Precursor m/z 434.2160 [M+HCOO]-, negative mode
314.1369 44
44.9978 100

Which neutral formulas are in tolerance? C18H32F5NS (+0.6 ppm), C18H27N7O3 (+0.7 ppm), C11H33ClN9O2P (-1.4 ppm), C18H35N3O2S2 (+1.9 ppm), C13H27F4N7O2 (+4.0 ppm); 23 CHNOPSFCl formulas within 5 ppm
MolecularFormula: C18H27N7O3
Formula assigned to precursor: C19H28N7O5-
Structure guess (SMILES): CC(NC(=O)OC(C)(C)C)C(=O)NCc1nnc2ccc(N3CCCC3)nn12
MS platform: Orbitrap ID-X
Which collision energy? NCE 15%
